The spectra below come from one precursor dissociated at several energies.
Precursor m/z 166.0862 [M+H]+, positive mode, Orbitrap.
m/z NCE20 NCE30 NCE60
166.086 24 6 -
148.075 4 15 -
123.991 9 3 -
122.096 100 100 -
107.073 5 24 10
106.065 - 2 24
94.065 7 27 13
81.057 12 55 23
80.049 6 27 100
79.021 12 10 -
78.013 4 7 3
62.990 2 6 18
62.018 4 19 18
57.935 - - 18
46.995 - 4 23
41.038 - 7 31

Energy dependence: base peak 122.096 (C8H12N+) at low CE -> 80.049 (C5H6N+) at high CE.
FRAGMENTS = 148.075 C9H10NO+, 122.096 C8H12N+, 107.073 C7H9N+, 106.065 C7H8N+, 94.065 C6H8N+, 81.057 C5H7N+, 80.049 C5H6N+, 41.038 C3H5+
FORMULA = C9H11NO2
SMILES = c1cc(C(=O)O)c(C)n1C1CC1
